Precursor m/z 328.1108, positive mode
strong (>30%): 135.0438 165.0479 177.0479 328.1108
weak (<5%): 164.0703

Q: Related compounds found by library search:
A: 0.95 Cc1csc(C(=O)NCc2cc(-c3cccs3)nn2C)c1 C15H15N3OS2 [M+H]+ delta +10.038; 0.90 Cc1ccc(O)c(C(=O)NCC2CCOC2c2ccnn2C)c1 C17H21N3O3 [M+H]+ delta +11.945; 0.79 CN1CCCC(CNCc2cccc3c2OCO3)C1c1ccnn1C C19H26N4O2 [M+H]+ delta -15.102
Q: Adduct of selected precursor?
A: [M+H]+
Q: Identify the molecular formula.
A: C17H17N3O2S
Q: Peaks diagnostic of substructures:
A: 135.0438 = methylenedioxybenzyl or methoxybenzoyl
Q: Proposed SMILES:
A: COc1ccccc1C(=O)NCc1cc(-c2cccs2)nn1C
Q: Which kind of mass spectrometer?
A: Orbitrap ID-X
Q: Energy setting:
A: NCE 20
